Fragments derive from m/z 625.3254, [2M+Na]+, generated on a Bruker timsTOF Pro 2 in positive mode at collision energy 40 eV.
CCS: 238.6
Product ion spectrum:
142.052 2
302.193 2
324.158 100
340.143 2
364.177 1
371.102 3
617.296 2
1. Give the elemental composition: C18H23NO3
2. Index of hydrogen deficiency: 8
3. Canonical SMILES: C1CCc2ccccc2C1(C)C(=O)N1CCC(C(=O)O)CC1
